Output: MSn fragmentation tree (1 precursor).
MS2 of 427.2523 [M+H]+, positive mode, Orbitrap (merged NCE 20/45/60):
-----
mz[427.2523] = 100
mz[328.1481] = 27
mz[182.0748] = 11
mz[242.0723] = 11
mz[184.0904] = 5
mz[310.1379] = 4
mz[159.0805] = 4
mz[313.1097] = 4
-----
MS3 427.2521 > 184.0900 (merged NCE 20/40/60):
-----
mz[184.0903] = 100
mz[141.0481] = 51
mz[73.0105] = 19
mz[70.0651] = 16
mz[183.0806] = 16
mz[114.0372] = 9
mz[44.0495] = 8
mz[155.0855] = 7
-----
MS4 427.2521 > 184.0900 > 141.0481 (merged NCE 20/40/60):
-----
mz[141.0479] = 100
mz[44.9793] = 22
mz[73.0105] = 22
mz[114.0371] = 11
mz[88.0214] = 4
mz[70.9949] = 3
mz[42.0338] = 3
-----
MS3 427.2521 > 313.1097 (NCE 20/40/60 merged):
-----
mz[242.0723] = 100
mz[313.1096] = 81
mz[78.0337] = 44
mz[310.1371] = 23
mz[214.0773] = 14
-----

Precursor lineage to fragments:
C24H35N4OS+ -(C16H21NO)-> C8H14N3S+ -(C2H5N)-> C6H9N2S+
1. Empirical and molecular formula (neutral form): C24H34N4OS
2. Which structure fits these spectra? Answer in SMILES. CC1CCN(Cc2csc(N3CCN(C(=O)CCCc4ccccc4)CC3)n2)CC1
3. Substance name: 1-(4-{4-[(4-METHYLPIPERIDIN-1-YL)METHYL]-1,3-THIAZOL-2-YL}PIPERAZIN-1-YL)-4-PHENYLBUTAN-1-ONE
